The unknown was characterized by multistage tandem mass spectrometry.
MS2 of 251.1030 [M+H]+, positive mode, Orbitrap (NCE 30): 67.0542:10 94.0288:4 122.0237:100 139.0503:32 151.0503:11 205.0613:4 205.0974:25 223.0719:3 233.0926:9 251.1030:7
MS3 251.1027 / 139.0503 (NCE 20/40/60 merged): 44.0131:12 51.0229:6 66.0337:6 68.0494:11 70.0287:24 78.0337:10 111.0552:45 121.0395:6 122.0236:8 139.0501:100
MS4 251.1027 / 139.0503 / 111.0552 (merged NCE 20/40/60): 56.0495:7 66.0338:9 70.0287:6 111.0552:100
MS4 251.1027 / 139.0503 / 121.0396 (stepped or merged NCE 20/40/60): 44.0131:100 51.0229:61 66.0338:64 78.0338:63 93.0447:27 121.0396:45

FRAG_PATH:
C12H15N2O4+, minus C6H8O2 gives C6H7N2O2+, minus CO gives C5H7N2O+
C12H15N2O4+, minus C6H8O2 gives C6H7N2O2+, minus H2O gives C6H5N2O+
{"formula": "C12H14N2O4", "smiles": "O=C(NCC1(C(=O)O)CCC1)c1cc[nH]c(=O)c1"}
